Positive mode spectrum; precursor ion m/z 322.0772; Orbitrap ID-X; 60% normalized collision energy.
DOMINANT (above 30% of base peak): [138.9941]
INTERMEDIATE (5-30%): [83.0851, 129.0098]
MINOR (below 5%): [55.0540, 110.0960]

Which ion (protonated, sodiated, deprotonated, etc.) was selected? [M+H]+. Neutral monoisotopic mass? 321.0703. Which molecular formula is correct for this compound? C15H16ClN3OS. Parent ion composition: C15H17ClN3OS+. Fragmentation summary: 138.9941 C7H4ClO+, 83.0851 C6H11+, 55.0540 C4H7+. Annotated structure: O=C(Nc1nnc(C2CCCCC2)s1)c1ccc(Cl)cc1.
